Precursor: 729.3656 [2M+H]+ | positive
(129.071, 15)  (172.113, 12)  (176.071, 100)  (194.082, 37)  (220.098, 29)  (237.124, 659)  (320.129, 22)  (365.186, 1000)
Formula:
C22H24N2O3
Anyone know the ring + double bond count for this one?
12
Identify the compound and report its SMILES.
CN(C)C(=O)c1cccc(C(=O)N2CCOC3(CCc4ccccc43)C2)c1
Instrument:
Bruker timsTOF Pro 2
CE:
40 eV
CCS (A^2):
265.2
